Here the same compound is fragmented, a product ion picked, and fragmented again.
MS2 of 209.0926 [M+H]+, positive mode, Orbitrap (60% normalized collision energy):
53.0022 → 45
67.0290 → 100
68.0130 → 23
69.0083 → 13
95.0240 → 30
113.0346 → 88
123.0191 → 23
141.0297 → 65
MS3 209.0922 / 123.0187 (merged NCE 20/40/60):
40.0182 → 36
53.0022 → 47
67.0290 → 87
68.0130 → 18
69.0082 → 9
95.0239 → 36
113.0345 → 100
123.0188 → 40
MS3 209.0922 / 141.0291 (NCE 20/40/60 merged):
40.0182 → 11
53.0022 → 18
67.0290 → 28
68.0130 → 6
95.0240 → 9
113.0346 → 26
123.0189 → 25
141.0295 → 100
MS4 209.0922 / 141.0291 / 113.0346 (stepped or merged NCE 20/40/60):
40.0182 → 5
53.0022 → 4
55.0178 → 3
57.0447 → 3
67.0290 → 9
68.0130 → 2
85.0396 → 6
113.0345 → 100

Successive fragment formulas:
C10H13N2O3+, minus C5H10O gives C5H3N2O2+
C10H13N2O3+, minus C5H8 gives C5H5N2O3+, minus CO gives C4H5N2O2+
{"formula": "C10H12N2O3", "smiles": "O=C(O)c1ccc(OC2CCCC2)nn1"}
